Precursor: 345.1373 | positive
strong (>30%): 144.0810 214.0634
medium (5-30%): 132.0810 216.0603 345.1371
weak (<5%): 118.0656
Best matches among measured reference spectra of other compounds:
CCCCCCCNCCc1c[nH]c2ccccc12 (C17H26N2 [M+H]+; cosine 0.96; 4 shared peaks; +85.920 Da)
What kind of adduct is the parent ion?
[M+H]+
Neutral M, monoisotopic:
344.1292
Formula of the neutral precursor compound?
C19H21ClN2O2
Major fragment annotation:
214.0634 C10H13ClNO2+, 144.0810 C10H10N+, 132.0810 C9H10N+
Annotated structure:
OC(CNCCc1c[nH]c2ccccc12)COc1ccc(Cl)cc1
Instrument:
Bruker timsTOF Pro 2
Energy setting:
20 eV
CCS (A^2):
179.1
